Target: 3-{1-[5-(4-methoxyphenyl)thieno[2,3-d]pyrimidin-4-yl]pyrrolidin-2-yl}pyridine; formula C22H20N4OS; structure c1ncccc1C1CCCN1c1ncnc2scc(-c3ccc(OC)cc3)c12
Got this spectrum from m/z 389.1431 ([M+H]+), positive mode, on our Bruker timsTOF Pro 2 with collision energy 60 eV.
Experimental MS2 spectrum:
91.054   7 [C7H7+], 103.055   6 [C8H7+], 105.070   8 [C8H9+], 106.065   7 [C7H8N+], 115.055   57 [C9H7+], 117.058   100 [C8H7N+], 130.066   76 [C9H8N+], 132.081   58 [C9H10N+], 214.042   12 [C11H8N3S+], 215.050   11, 226.037   18, 227.046   12, 228.046   7, 242.041   7 [C12H8N3OS+], 243.048   17 [C12H9N3OS+], 255.046   15 [C13H9N3OS+], 256.052   9, 258.070   9 [C13H12N3OS+], 270.070   22 [C14H12N3OS+], 282.070   8 [C15H12N3OS+]
CCS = 190.8
